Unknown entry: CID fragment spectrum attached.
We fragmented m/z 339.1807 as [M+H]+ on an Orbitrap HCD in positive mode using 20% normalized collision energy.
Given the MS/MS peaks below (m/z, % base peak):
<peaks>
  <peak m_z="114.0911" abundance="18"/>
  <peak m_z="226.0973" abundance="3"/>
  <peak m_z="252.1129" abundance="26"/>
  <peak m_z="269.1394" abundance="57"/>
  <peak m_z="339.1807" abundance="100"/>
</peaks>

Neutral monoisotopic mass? 338.1743. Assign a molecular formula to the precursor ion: C19H23N4O2+. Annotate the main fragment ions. 269.1394 C15H17N4O+, 252.1129 C15H14N3O+, 226.0973 C13H12N3O+, 114.0911 C6H12NO+. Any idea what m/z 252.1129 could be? C15H14N3O+. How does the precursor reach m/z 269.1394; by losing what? C4H6O. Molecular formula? C19H22N4O2. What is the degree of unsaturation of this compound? 11. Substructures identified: amide; benzene ring; pyridine; imidazole. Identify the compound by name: N-(2-{1-BENZYL-2-OXO-1H,2H,3H-IMIDAZO[4,5-B]PYRIDIN-3-YL}ETHYL)BUTANAMIDE. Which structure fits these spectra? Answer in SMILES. CCCC(=O)NCCn1c(=O)n(Cc2ccccc2)c2cccnc21.
